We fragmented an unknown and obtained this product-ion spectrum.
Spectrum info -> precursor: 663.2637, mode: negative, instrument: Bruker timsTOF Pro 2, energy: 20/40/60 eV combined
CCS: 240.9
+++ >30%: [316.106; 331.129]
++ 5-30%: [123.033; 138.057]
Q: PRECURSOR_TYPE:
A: [2M-H]-
Q: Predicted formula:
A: C15H19F3N2O3
Q: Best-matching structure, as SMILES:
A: COc1ccc(O)c(NC(=O)CN2CCC(C(F)(F)F)CC2)c1
